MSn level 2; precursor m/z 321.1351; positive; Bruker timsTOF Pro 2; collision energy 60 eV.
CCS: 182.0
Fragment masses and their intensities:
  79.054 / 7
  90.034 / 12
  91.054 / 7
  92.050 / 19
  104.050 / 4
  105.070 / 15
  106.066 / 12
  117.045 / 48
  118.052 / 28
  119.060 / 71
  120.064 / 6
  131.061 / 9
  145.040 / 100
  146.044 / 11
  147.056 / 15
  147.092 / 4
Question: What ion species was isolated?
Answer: [M+H]+
Question: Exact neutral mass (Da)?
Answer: 320.1273
Question: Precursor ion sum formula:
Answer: C18H17N4O2+
Question: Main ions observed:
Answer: 147.056 C8H7N2O+, 145.040 C8H5N2O+, 119.060 C7H7N2+, 118.052 C7H6N2+, 117.045 C7H5N2+
Question: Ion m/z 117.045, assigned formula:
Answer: C7H5N2+
Question: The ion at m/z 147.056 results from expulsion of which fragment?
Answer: C10H10N2O
Question: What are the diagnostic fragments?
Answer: 91.054 = benzyl/tropylium
Question: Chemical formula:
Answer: C18H16N4O2
Question: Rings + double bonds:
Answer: 13
Question: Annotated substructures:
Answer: amide, lactam, benzene ring, pyridine, piperazine
Question: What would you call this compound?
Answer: 3-phenyl-4-{1H-pyrrolo[2,3-b]pyridine-3-carbonyl}piperazin-2-one
Question: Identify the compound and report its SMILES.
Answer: O=C1NCCN(C(=O)c2c[nH]c3ncccc23)C1c1ccccc1
